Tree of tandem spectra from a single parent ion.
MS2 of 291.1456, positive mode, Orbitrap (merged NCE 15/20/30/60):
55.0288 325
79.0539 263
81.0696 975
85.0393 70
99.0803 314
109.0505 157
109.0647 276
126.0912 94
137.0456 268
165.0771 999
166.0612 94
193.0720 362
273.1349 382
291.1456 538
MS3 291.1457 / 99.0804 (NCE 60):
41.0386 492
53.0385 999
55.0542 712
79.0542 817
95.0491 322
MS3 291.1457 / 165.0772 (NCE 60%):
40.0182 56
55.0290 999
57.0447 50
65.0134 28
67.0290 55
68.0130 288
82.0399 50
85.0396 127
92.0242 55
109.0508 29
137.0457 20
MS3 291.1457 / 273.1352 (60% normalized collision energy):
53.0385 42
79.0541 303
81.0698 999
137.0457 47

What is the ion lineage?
C14H19N4O3+, minus C8H8N4O2 gives C6H11O+
C14H19N4O3+, minus C7H10O2 gives C7H9N4O+
C14H19N4O3+, minus H2O gives C14H17N4O2+
Adduct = [M+H]+
Formula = C14H18N4O3
Smiles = CCOc1cnc(-c2noc(C3(O)CCCCC3)n2)cn1
